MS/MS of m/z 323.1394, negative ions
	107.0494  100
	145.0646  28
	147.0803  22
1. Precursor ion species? [M-H]-
2. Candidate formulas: C14H20F4N2O2 (+1.8 ppm), C19H20N2O3 (-2.2 ppm), C9H21ClF4N6 (+4.4 ppm); 21 CHNOPSFCl formulas within 5 ppm
3. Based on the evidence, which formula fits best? C19H20N2O3
4. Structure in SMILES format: Cc1ccc(OCC(=O)NN=C2CCOc3c(C)cccc32)cc1
5. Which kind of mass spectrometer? Orbitrap ID-X
6. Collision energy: NCE 30
